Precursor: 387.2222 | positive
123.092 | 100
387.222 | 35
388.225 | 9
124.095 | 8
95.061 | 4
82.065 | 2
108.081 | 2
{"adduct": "[M+H]+", "neutral_mass": "386.2140", "formula": "C21H30N4OS", "smiles": "CCc1nn(C)cc1CN1CCC2(CC1)CC2N(Cc1ccsc1)C(C)=O", "instrument": "Bruker timsTOF Pro 2", "collision_energy": "stepped 20/40/60 eV", "ccs": "195.6"}
